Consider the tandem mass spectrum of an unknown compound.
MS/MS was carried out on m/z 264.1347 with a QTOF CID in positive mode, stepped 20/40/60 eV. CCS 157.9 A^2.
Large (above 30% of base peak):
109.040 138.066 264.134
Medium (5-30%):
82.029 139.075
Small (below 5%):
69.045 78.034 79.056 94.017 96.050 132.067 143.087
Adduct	[M+H-H2O]+
Formula	C13H19N3O4
Smiles	COc1ccnc(NCC(C(=O)O)C2CCOCC2)n1
Name	3-[(4-methoxypyrimidin-2-yl)amino]-2-(oxan-4-yl)propanoic acid
